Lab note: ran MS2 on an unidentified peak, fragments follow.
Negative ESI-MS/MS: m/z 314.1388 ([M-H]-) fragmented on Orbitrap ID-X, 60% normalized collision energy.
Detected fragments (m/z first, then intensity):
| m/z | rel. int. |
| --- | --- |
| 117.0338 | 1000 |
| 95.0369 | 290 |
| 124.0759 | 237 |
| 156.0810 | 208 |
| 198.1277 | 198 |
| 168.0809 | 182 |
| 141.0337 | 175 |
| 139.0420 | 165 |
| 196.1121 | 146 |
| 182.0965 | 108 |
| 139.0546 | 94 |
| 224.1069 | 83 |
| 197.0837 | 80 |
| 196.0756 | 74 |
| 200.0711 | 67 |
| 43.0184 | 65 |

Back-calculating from [M-H]-, 314.1388 + 1.0073 yields a neutral mass of 315.1461 Da.
Considering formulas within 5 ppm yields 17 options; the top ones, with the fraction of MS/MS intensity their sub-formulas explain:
C12H22N5O3P +0.2 ppm, 78%
C11H18FN7O3 +1.8 ppm, 92%
C16H23F2NOS -2.4 ppm, 63%
C18H21NO4 -3.1 ppm, 100%
C16H20F3NO2 +4.6 ppm, 63%
The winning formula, C18H21NO4, shows a -3.1 ppm deviation and RDBE 9.
Peak-by-peak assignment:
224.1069 C15H14NO-, loss of C3H6O3
198.1277 C14H16N-, loss of C4H4O4
196.1121 C14H14N-, loss of C4H6O4
196.0756 C13H10NO-, loss of C5H10O3
182.0965 C13H12N-, loss of C5H8O4
168.0809 C12H10N-, loss of C6H10O4
156.0810 C11H10N-, loss of C7H10O4
For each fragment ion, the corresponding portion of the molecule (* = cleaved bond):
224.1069 *c1c(*)c(C)n(CCC)c(=O)c1-c1ccccc1
Assigned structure CCCn1c(C)c(C(=O)OCC)c(O)c(-c2ccccc2)c1=O; molecular formula C18H21NO4.
